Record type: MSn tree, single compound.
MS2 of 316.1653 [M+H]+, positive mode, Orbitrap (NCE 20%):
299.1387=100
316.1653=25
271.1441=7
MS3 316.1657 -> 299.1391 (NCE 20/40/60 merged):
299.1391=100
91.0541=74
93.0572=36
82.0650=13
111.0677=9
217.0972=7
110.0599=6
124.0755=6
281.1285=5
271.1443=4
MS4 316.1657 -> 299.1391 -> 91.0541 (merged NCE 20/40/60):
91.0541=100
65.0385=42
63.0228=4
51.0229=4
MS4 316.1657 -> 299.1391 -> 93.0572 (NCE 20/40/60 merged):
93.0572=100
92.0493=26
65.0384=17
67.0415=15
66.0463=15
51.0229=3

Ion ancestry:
C17H22N3O3+ -(H3N)-> C17H19N2O3+ -(C10H12N2O3)-> C7H7+
C17H22N3O3+ -(H3N)-> C17H19N2O3+ -(C11H12NO3)-> C6H7N+
{"formula": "C17H21N3O3", "smiles": "NC(=O)C1CCN(C2CC(=O)N(Cc3ccccc3)C2=O)CC1"}
